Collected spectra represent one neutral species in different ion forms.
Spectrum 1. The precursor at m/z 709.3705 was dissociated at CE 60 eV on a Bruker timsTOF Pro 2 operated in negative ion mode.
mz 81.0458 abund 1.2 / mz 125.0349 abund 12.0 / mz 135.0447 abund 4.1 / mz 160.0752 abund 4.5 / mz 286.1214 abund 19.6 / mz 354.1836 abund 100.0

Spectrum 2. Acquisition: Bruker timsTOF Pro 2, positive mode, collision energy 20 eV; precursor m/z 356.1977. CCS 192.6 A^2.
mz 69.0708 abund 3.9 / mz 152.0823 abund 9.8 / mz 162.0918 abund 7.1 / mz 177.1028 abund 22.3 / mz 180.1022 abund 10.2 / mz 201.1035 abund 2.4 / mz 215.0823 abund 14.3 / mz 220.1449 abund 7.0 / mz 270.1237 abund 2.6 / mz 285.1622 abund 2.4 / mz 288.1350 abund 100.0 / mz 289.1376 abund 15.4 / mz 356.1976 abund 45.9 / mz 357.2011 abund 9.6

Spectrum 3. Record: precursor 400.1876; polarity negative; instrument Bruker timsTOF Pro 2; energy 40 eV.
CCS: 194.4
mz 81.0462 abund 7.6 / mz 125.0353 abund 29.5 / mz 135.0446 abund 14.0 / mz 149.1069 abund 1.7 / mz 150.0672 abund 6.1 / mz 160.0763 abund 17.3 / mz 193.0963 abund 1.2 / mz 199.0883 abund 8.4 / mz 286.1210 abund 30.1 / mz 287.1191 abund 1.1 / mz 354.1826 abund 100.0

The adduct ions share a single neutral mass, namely 355.1889 from 709.3705 as [2M-H]-; 355.1904 from 356.1977 as [M+H]+; 355.1894 from 400.1876 as [M+HCOO]-.
Question: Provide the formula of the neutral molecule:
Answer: C20H25N3O3
Question: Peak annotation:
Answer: from the [M+HCOO]- precursor, 354.1826 C20H24N3O3-, 286.1210 C15H16N3O3-, 199.0883 C12H11N2O-, 160.0763 C10H10NO-, 135.0446 C8H7O2-
Question: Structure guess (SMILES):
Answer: Cc1cc(C(=O)N2CCOC(c3cccc(O)c3)C2)nn1C(C)C1CC1
